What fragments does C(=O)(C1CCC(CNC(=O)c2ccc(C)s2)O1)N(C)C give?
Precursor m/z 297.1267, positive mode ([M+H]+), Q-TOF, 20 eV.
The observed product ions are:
125.0065 46
126.0920 5
138.0921 19
156.1029 100
199.1085 85
224.0752 22
279.1171 13
297.1275 77
